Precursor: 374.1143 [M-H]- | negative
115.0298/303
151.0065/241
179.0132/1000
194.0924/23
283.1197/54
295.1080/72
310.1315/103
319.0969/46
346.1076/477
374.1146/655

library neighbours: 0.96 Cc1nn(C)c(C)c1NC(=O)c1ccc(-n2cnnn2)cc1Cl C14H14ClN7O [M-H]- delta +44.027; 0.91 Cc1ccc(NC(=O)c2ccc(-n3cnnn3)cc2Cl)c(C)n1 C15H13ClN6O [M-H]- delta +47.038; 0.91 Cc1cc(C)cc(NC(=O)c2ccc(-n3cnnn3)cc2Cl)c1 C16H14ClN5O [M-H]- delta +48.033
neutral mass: 375.1211
formula: C16H18ClN7O2
fragments: 179.0132 C7H4ClN4-
groups: amide; methoxy; benzene ring; pyrazole; aryl chloride
name: 2-chloro-N-[1-(2-methoxyethyl)-3,5-dimethyl-1H-pyrazol-4-yl]-4-(1H-1,2,3,4-tetrazol-1-yl)benzamide
smiles: COCCn1nc(C)c(NC(=O)c2ccc(-n3cnnn3)cc2Cl)c1C
instrument: Bruker timsTOF Pro 2
collision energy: 20 eV
ccs: 194.1
